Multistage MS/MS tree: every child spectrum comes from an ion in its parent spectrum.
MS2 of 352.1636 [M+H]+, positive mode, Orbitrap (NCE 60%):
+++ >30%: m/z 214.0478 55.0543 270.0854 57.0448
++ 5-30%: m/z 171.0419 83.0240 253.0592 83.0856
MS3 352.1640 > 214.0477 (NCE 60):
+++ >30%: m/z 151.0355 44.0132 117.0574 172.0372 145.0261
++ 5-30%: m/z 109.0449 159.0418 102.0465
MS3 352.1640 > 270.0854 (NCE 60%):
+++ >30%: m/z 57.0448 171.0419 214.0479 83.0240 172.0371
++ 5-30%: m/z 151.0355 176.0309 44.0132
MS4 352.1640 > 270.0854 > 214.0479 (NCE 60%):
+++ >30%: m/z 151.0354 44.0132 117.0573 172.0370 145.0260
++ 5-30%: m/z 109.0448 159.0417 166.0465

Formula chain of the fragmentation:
C18H21F3N3O+ -(C6H10)-> C12H11F3N3O+ -(C2H4N2)-> C10H7F3NO+
FORMULA: C18H20F3N3O
SMILES: COc1cc(-c2ccc(C(F)(F)F)cc2)nc(NC2CCCCC2)n1
